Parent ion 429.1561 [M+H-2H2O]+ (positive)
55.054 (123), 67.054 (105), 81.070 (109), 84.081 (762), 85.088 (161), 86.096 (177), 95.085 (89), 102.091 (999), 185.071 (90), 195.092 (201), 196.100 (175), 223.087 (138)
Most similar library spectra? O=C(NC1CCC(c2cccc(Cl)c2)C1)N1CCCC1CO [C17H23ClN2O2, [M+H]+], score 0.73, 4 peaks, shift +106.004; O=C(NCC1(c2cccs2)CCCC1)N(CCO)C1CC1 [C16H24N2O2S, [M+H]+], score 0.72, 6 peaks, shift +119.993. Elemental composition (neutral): C24H24N4O6. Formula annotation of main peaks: 223.087 C14H11N2O+, 196.100 C13H12N2+, 195.092 C13H11N2+, 185.071 C11H9N2O+, 55.054 C4H7+. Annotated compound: Tryptoquivaline R. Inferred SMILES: COC(=O)C(CC1(O)c2ccccc2N2C(=O)C(C)(C)N(O)C21)n1cnc2ccccc2c1=O. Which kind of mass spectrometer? Orbitrap ID-X. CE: NCE 60%.
